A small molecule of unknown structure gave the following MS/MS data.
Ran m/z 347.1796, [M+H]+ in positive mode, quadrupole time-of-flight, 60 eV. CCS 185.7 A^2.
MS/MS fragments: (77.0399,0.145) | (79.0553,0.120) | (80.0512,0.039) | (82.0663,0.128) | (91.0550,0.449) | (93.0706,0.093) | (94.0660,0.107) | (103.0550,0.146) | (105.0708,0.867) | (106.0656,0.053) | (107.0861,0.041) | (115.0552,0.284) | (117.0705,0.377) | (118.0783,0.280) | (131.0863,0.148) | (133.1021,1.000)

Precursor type [M+H]+; M(neutral) = 347.1796 - 1.0073 = 346.1723 Da.
Mass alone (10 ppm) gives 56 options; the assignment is C19H26N2O2S, error +2.4 ppm, RDBE 8.
Peak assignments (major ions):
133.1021 C10H13+, loss of C9H14N2O2S
131.0863 C10H11+, loss of C9H16N2O2S
118.0783 C9H10+, loss of C10H17N2O2S
117.0705 C9H9+, loss of C10H18N2O2S
115.0552 C9H7+, loss of C10H20N2O2S
105.0708 C8H9+, loss of C11H18N2O2S
91.0550 C7H7+, loss of C12H20N2O2S
Cleaved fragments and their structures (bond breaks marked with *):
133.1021 *c1c(C)c(C)cc(C)c1C
131.0863 *c1c(C)c(C)cc(C)c1C
Best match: Cc1cc(C)c(C)c(S(=O)(=O)N2CCC(n3cccc3)CC2)c1C [C19H26N2O2S]
